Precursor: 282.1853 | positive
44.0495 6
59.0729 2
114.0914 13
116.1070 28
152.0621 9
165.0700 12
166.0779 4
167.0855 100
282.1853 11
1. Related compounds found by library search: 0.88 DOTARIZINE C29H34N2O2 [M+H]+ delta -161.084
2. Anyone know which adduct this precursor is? [M+H]+
3. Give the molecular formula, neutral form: C19H23NO
4. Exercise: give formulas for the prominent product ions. 167.0855 C13H11+, 166.0779 C13H10+, 165.0700 C13H9+, 116.1070 C6H14NO+, 114.0914 C6H12NO+, 44.0495 C2H6N+
5. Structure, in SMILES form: CN1CCC(OC(c2ccccc2)c2ccccc2)CC1
6. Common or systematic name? diphenylpyraline
7. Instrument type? Orbitrap ID-X
8. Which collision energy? NCE 45
